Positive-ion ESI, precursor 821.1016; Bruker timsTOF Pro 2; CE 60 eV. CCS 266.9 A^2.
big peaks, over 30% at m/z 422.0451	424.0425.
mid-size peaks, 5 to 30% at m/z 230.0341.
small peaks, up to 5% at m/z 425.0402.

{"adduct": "[2M+Na]+", "precursor_ion": "C36H28Cl2N10NaO4S2+", "formula": "C18H14ClN5O2S", "rdbe": "14", "smiles": "c1ccc(S(=O)(=O)Nc2ncn(Cc3ccc(Cl)cc3)n2)c2ncccc12", "name": "N-{1-[(4-chlorophenyl)methyl]-1H-1,2,4-triazol-3-yl}quinoline-8-sulfonamide"}
